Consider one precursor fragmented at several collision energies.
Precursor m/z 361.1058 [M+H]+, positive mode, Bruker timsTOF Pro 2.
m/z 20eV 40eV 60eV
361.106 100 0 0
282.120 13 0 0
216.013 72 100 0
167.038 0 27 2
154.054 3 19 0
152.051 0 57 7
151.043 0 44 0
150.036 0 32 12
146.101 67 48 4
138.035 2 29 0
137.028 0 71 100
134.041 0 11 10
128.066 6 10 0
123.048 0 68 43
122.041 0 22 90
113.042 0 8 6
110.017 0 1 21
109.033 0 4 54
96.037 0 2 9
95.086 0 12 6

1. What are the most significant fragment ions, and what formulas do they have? 282.120 C14H19FN2OS+; 216.013 C8H7FNO3S+; 152.051 C8H7FNO+; 150.036 C8H5FNO+; 146.101 C7H16NS+; 138.035 C7H5FNO+; 134.041 C8H5FN+; 128.066 C7H12S+
2. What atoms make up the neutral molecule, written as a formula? C15H21FN2O3S2
3. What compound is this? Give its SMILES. CC(C)C1CN(C(=O)c2cc(F)ccc2NS(C)(=O)=O)CCS1
